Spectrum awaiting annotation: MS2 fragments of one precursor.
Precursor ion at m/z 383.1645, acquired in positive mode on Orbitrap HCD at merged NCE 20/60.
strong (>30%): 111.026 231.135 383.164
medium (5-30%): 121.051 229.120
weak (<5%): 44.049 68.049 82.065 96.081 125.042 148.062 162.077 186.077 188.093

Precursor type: [M+H]+
Best-fit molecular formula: C19H22N6OS
Q: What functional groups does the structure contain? amide, pyrrolidine, thiophene
Assigned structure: Cc1ccsc1CCC(=O)N1CC2CN(c3ccc4nncn4n3)CC2C1
